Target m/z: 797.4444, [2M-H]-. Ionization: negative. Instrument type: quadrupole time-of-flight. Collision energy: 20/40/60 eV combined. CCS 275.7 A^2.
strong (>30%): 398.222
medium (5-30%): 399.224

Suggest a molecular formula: C21H29N5O3
Note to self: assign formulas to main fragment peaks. 398.222 C21H28N5O3-
